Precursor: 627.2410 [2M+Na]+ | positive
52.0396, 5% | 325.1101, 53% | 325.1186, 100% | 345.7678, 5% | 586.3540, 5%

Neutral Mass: 302.1267
Formula: C16H18N2O4
Instrument: Bruker timsTOF Pro 2
Collision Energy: 60 eV
Ccs: 251.2
